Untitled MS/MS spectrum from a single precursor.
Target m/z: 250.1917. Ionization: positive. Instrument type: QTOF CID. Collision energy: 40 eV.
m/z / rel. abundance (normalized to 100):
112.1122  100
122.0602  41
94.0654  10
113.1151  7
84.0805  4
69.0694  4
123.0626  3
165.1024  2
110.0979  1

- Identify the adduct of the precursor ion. [M+H]+
- Propose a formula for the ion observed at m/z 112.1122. C7H14N+
- Which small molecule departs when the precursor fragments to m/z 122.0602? C7H16N2
- Characteristic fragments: 84.0805 = tetrahydropyridinium (piperidine type)
- Top-ranked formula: C14H23N3O
- Molecular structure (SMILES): Cc1ccc(O)c(CNCCN2CCCCC2)n1
